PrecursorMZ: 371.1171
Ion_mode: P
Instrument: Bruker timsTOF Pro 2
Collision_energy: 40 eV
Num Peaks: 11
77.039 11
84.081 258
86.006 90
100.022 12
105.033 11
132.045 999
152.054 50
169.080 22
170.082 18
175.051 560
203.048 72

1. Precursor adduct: [M+H]+
2. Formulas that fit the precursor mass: C18H18N4O3S (-0.4 ppm), C20H22Cl2F2 (+8.5 ppm), C9H21F3N4O6S (-9.6 ppm); 125 CHNOPSFCl formulas within 10 ppm
3. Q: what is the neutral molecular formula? C18H18N4O3S
4. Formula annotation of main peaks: 175.051 C9H7N2O2+, 86.006 C3H4NS+, 84.081 C5H10N+
5. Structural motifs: amide, benzene ring, piperidine, thiazole, pyrimidine
6. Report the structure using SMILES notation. O=C(Cn1c(=O)[nH]c(=O)c2ccccc21)N1CCCCC1c1nccs1
